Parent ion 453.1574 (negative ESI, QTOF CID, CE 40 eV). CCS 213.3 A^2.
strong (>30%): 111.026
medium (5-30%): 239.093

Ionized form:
[M+HCOO]-
Elemental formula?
C22H21FN4O3
Elucidated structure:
Cc1cc(C)cc(-n2ncc3c(=O)n(CC(O)COc4ccc(F)cc4)cnc32)c1
